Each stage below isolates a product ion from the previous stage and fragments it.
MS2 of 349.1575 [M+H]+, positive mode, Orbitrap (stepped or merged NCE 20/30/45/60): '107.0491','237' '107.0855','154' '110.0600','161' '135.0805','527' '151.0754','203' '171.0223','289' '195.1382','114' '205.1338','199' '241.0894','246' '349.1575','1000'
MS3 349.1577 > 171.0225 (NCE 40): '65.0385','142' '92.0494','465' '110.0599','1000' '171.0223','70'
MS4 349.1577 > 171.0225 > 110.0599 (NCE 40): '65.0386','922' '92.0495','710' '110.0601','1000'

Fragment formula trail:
C18H25N2O3S+ -(C12H18O)-> C6H7N2O2S+
Q: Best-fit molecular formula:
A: C18H24N2O3S
Q: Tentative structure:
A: CCCOc1ccc(S(=O)(=O)NCc2ccccn2)cc1C(C)C
